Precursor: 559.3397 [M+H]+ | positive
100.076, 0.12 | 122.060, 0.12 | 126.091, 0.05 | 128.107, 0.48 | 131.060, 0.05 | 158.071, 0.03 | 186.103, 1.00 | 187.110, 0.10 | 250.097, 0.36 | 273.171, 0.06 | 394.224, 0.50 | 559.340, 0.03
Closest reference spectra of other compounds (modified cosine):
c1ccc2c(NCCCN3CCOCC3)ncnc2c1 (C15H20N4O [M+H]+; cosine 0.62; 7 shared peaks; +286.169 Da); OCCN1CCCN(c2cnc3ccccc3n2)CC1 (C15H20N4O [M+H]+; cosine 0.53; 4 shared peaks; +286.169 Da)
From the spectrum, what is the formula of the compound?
C32H42N6O3
Precursor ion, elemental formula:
C32H43N6O3+
Product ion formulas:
394.224 C22H28N5O2+, 250.097 C15H12N3O+, 128.107 C7H14NO+
What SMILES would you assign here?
Oc1ccc(C)nc1Cn1c(NCCCN2CCOCC2)nc2ccc(CNc3cc(C)ccc3CCCO)cc21
MS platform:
Orbitrap ID-X
Which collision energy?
NCE 15/20/30/60 merged
